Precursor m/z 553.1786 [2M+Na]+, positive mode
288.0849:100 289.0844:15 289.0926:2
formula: C13H15NO5
instrument: Bruker timsTOF Pro 2
collision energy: 40 eV
ccs: 231.2
